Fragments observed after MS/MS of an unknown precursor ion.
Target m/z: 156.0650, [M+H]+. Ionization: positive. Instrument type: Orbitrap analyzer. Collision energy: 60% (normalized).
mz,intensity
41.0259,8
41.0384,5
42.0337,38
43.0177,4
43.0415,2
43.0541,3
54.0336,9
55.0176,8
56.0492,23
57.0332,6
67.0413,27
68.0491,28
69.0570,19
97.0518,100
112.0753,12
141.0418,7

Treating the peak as [M+H]+ leaves a neutral of 156.0650 - 1.0073 = 155.0577 Da.
Of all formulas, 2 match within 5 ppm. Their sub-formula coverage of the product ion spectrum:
C5H11F2NS -2.0 ppm, 35%
C7H9NO3 -3.4 ppm, 100%
The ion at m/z 97.0518 discriminates the candidates: C7H9NO3 gives C5H7NO+, while C5H11F2NS offers no subformula.
Highest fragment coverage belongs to C7H9NO3, which deviates by -3.4 ppm and has RDBE 4.
Candidate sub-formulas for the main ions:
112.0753 C6H10NO+, loss of carbon dioxide (CO2)
97.0518 C5H7NO+, loss of C2H3O2
69.0570 C4H7N+, loss of C3H3O3
68.0491 C4H6N+, loss of C3H4O3
67.0413 C4H5N+, loss of C3H5O3
56.0492 C3H6N+, loss of C4H4O3
54.0336 C3H4N+, loss of C4H6O3
Annotation: o1c(CC)nc(C)c1C(=O)O, C7H9NO3
